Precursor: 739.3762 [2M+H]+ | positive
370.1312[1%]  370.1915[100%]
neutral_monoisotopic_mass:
369.1835
Chemical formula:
C16H27N5O3S
Which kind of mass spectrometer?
Bruker timsTOF Pro 2
CE:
20 eV
Collision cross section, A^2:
270.8
